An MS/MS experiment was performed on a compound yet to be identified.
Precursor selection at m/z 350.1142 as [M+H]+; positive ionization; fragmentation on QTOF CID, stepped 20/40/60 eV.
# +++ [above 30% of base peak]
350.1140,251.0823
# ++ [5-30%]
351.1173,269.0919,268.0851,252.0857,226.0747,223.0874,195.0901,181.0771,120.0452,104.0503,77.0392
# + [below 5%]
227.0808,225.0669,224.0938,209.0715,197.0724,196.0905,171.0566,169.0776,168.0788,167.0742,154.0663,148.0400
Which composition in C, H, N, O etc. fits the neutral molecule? C19H15N3O4. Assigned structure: Cc1ccc(-c2nn(-c3ccccc3)cc2C(=O)OCc2ccno2)o1.
